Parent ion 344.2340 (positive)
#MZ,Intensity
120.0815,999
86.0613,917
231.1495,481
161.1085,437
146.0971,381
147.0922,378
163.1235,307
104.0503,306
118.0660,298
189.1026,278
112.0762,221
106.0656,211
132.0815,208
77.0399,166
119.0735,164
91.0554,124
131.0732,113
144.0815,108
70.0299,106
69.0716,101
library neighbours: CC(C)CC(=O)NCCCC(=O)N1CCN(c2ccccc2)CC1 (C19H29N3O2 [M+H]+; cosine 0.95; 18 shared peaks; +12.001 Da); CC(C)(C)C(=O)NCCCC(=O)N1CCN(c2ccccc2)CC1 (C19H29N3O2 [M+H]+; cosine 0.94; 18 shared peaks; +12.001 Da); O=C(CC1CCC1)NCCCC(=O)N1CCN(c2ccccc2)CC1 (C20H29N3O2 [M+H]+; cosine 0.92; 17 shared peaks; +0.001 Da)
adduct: [M+H]+
candidate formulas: C13H29N9S (+0.2 ppm), C17H30FN3O3 (-1.2 ppm), C20H29N3O2 (+2.2 ppm), C17H33ClF3N (+4.0 ppm), C13H26FN9O (+6.7 ppm); 21 CHNOPSFCl formulas within 10 ppm
formula: C20H29N3O2
groups: amide; aniline nitrogen; benzene ring; piperazine
smiles: C1CCCC1C(=O)NCCCC(=O)N1CCN(c2ccccc2)CC1
instrument: Bruker timsTOF Pro 2
collision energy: 60 eV
ccs: 185.3
